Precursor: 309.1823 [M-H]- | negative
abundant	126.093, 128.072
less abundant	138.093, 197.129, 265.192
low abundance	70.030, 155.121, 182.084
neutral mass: 310.1893
candidate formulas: C16H26N2O4 (+1.0 ppm), C11H27ClN6O2 (+3.8 ppm), C17H27FN2S (+5.4 ppm); 22 CHNOPSFCl formulas within 10 ppm
formula: C16H26N2O4
fragments: 138.093 C8H12NO-, 128.072 C6H10NO2-, 126.093 C7H12NO-
smiles: O=C(O)C1CCCN(C(=O)CCNC(=O)C2CCCCC2)C1
name: 1-[3-(cyclohexylformamido)propanoyl]piperidine-3-carboxylic acid
instrument: Bruker timsTOF Pro 2
collision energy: 40 eV
ccs: 174.9
